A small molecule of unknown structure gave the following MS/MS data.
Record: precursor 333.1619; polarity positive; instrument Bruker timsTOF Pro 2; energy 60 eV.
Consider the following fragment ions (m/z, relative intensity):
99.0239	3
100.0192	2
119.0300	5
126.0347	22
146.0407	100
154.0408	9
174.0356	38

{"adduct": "[M+H]+", "neutral_mass": "332.1536", "precursor_ion": "C18H22FN2O3+", "fragments": "174.0356 C10H5FNO+, 146.0407 C9H5FN+", "formula": "C18H21FN2O3", "rdbe": "9", "groups": "amide, methoxy, benzene ring, pyridine, morpholine, aryl fluoride", "smiles": "COCC1CN(C(=O)c2cc(F)cc3cccnc23)CC(C)(C)O1"}
